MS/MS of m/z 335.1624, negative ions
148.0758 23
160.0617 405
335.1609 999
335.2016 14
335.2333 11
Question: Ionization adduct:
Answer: [M-H]-
Question: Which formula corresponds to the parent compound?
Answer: C18H20N6O
Question: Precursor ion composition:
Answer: C18H19N6O-
Question: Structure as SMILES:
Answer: CCc1ccc(C(=O)NCCNc2cc(-n3cccn3)ncn2)cc1
Question: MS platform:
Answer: Orbitrap ID-X
Question: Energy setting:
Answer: 20% (normalized)
